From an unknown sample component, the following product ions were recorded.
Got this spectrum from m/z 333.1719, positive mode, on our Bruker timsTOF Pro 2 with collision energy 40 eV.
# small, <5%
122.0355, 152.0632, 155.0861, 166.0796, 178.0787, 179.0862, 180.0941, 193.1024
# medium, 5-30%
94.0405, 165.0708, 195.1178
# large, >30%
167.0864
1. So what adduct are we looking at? [M+H]+
2. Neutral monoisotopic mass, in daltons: 332.1637
3. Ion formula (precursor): C20H21N4O+
4. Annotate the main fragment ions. 195.1178 C15H15+, 167.0864 C13H11+, 165.0708 C13H9+, 122.0355 C5H4N3O+, 94.0405 C4H4N3+
5. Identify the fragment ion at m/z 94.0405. C4H4N3+
6. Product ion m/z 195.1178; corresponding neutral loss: C5H6N4O
7. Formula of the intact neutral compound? C20H20N4O
8. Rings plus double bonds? 13
9. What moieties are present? amide; aniline nitrogen; benzene ring
10. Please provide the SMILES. CC(Cc1ccc(-c2ccccc2)cc1)NC(=O)c1nccnc1N
